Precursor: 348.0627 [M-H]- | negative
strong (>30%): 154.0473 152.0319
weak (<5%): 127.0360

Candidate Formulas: C16H13F2N3O2S (+0.9 ppm), C9H20ClN3O7S (-3.1 ppm), C12H16ClN3O7 (+6.6 ppm); 106 CHNOPSFCl formulas within 10 ppm
Formula: C16H13F2N3O2S
Fragments: 154.0473 C8H6F2N-; 152.0319 C8H4F2N-; 127.0360 C7H5F2-
Smiles: O=C(Nc1nc(C2CC2)cs1)C(=O)N1CCc2c(F)cc(F)cc21
Name: N-(4-cyclopropyl-1,3-thiazol-2-yl)-2-(4,6-difluoro-2,3-dihydro-1H-indol-1-yl)-2-oxoacetamide
Instrument: Bruker timsTOF Pro 2
Collision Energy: 40 eV
Ccs: 193.3
